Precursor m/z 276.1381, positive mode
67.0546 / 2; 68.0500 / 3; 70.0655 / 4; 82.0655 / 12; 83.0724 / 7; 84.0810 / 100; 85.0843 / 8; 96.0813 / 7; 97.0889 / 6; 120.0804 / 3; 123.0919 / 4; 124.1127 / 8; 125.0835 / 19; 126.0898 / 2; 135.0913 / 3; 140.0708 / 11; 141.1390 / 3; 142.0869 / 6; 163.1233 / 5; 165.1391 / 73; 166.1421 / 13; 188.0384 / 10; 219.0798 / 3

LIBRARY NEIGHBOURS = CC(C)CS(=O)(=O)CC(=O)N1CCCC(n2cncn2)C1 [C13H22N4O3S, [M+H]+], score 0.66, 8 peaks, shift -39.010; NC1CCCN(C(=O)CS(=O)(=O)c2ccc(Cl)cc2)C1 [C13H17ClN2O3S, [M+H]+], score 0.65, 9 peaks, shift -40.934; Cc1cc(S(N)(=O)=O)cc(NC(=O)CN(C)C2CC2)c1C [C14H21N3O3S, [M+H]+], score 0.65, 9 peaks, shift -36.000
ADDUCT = [M+H]+
FORMULA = C11H21N3O3S
FRAGMENTS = 165.1391 C10H17N2+; 125.0835 C7H11NO+; 84.0810 C5H10N+
SMILES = CNS(=O)(=O)CC(=O)N(CC1CCCN1)C1CC1
INSTRUMENT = Bruker timsTOF Pro 2
COLLISION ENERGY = 40 eV
CCS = 157.6
